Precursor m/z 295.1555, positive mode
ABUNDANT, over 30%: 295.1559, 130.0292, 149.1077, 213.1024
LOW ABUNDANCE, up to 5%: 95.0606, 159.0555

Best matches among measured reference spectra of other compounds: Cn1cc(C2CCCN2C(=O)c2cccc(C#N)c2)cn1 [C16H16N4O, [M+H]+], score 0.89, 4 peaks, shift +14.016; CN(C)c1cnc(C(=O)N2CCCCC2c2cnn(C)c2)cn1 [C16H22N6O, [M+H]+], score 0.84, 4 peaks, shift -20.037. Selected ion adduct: [M+H]+. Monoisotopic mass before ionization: 294.1481. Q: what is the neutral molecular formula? C17H18N4O. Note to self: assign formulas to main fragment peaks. 213.1024 C13H13N2O+, 149.1077 C9H13N2+, 130.0292 C8H4NO+. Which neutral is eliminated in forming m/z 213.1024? C4H6N2. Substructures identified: amide, nitrile, benzene ring, piperidine, pyrazole. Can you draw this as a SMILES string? Cn1cc(C2CCCCN2C(=O)c2cccc(C#N)c2)cn1. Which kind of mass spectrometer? Bruker timsTOF Pro 2. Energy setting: 20 eV. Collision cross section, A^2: 181.0.
